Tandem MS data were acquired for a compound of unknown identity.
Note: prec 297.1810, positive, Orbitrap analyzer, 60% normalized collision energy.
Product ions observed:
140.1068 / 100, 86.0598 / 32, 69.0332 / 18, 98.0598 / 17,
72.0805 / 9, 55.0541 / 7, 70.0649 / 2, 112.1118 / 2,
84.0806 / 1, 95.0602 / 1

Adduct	[M+H]+
Neutral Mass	296.1736
Precursor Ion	C15H25N2O4+
Fragments	140.1068 C8H14NO+; 86.0598 C4H8NO+; 69.0332 C4H5O+
Formula	C15H24N2O4
Rdbe	5
Groups	amide, lactam, morpholine
Smiles	CC(C)C(C(=O)N1CC2COCC(C1)O2)N1CCCC1=O
